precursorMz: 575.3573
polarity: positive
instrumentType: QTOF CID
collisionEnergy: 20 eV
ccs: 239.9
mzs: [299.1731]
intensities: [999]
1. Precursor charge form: [2M+Na]+
2. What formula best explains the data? C16H24N2O2
